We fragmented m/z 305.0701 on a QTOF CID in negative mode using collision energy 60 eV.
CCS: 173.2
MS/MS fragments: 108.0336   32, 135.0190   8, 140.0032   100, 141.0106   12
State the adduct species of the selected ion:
[M-H]-
Determine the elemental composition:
C15H15ClN2O3
Suggested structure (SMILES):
COc1ccc(NC(=O)Cc2cc(Cl)ccc2OC)cn1
